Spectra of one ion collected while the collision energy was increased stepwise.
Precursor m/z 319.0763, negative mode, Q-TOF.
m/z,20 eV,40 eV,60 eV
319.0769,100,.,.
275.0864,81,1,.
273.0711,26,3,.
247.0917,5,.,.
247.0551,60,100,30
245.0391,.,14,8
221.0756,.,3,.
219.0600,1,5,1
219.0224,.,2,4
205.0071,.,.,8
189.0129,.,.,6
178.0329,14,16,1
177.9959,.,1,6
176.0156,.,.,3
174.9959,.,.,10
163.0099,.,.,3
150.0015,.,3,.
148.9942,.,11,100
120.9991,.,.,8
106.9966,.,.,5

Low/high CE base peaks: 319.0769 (C15H15N2O4S-) / 148.9942 (C7H3NOS-).
Precursor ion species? [M-H]-
Empirical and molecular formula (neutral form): C15H16N2O4S
Annotation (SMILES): N1(C(=O)c2ccc3c(c2)NC(=O)CCS3)CCCC1C(=O)O
